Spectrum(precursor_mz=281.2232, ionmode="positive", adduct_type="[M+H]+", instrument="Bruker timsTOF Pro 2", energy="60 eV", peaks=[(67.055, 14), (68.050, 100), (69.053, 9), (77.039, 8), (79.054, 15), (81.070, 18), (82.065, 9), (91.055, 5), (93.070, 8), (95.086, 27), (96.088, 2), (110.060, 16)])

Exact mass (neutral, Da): 280.2151. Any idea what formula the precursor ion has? C16H29N2O2+. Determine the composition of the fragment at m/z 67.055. C5H7+. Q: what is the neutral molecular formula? C16H28N2O2. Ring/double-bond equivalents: 4. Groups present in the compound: alcohol; secondary amine. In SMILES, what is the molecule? Cc1noc(C)c1CNC1(CO)CC(C)CC(C)(C)C1. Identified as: (1-{[(3,5-dimethyl-1,2-oxazol-4-yl)methyl]amino}-3,3,5-trimethylcyclohexyl)methanol.
